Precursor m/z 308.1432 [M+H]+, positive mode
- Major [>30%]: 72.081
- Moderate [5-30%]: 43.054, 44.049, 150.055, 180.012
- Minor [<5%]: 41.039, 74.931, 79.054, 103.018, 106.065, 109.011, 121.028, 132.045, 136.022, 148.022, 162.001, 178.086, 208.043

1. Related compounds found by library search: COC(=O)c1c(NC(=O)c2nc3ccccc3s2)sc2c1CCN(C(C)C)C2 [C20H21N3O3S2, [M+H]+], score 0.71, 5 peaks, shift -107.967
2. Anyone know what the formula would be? C15H21N3O2S
3. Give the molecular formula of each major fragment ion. 180.012 C8H6NO2S+; 150.055 C8H8NO2+; 72.081 C4H10N+; 44.049 C2H6N+; 43.054 C3H7+
4. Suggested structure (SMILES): CCCN1CNC(=S)N(c2ccc(C(=O)OCC)cc2)C1
5. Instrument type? Orbitrap ID-X
6. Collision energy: NCE 60
